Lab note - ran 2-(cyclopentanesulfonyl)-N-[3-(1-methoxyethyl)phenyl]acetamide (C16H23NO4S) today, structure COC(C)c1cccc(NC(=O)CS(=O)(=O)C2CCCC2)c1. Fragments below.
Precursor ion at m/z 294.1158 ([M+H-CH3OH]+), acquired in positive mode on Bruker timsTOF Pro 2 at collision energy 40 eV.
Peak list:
mz,intensity,formula
103.0543,31,C8H7+
117.0703,34,C9H9+
118.0654,24,C8H8N+
118.0777,24,C9H10+
119.0727,20,C8H9N+
120.0813,100,C8H10N+
128.0499,8,C9H6N+
143.0730,9,C10H9N+
144.0806,19,C10H10N+
146.0605,23,C9H8NO+
160.0765,41,C10H10NO+
166.0326,10,C8H8NOS+
CCS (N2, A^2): 166.3
